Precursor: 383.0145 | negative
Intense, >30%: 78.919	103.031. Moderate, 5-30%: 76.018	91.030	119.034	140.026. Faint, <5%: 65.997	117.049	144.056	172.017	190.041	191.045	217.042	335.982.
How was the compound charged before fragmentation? [M-H]-. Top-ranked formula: C17H13BrN4O2. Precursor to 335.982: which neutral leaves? CH5NO. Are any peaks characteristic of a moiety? 78.919 = bromide. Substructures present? amide; lactam; nitrile; benzene ring; pyridine; piperazine; aryl bromide. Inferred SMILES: N#Cc1ccc(C(=O)N2CCNC(=O)C2c2ccc(Br)cc2)nc1. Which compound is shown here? 6-[2-(4-bromophenyl)-3-oxopiperazine-1-carbonyl]pyridine-3-carbonitrile. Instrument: Bruker timsTOF Pro 2. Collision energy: 60 eV. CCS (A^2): 175.8.
